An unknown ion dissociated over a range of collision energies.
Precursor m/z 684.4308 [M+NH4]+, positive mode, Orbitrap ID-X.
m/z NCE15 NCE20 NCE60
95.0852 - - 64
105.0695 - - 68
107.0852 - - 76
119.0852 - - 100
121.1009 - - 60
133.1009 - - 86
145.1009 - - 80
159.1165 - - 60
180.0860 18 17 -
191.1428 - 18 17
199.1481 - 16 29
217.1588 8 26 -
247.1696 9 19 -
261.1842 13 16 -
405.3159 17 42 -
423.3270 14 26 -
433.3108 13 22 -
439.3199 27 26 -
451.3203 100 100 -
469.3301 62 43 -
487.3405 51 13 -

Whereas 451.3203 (C30H43O3+) is the most intense fragment under gentle conditions, 119.0852 (C9H11+) prevails under harsh ones.
fragments	487.3405 C30H47O5+; 469.3301 C30H45O4+; 451.3203 C30H43O3+; 439.3199 C29H43O3+; 433.3108 C30H41O2+; 423.3270 C29H43O2+; 405.3159 C29H41O+; 261.1842 C17H25O2+
formula	C36H58O11
smiles	CC1(C)CCC2(C(=O)OC3OC(CO)C(O)C(O)C3O)CCC3(C)C(=CCC4C5(C)CC(O)C(O)C(C)(CO)C5C(O)CC43C)C2C1
name	chebuloside II
reported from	Siphoneugena densiflora, Combretum quadrangulare and 4 more
